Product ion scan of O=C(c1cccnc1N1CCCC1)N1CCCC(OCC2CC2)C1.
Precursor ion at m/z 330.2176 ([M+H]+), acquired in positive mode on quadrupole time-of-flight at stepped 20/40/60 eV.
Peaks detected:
78.0339 26
128.0499 31
130.0656 120
140.1075 44
147.0557 44
156.0688 144
157.0766 461
175.0873 999
297.1595 33
328.2022 159
330.2179 404
Ion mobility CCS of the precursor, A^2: 181.3
